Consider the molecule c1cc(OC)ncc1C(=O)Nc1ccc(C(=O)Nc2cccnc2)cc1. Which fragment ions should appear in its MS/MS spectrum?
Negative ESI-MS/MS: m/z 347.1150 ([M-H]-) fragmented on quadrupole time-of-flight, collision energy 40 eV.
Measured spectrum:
# +++ (> 30 %)
108.045, 211.051, 227.082, 238.062, 303.088, 331.084
# ++ (5–30 %)
118.030, 347.113
CCS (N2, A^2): 202.0
